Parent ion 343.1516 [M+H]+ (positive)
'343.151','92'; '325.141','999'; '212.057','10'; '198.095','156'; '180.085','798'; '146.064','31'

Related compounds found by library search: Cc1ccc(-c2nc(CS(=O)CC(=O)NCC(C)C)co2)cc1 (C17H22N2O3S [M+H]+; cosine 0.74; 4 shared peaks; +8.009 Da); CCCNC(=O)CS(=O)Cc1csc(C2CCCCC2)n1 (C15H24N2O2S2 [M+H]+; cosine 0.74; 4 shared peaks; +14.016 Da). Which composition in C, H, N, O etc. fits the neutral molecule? C16H26N2O2S2. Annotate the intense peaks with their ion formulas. 325.141 C16H25N2OS2+; 180.085 C10H14NS+; 146.064 C6H12NOS+. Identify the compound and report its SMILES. CC(C)CNC(=O)CS(=O)Cc1csc(C2CCCCC2)n1. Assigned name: 2-[(2-cyclohexyl-1,3-thiazol-4-yl)methanesulfinyl]-N-(2-methylpropyl)acetamide. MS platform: Bruker timsTOF Pro 2. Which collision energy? 20 eV. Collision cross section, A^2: 180.7.
